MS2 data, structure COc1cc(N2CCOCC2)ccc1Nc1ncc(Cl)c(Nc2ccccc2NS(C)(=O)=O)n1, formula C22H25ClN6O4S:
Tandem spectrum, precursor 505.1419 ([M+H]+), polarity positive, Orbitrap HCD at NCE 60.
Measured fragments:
(135.0681 : 30)
(150.0790 : 35)
(165.1026 : 20) (C9H13N2O+)
(193.1102 : 33)
(208.1211 : 100)
(219.0438 : 55)
(233.1165 : 20)
(395.1385 : 32) (C20H20ClN6O+)
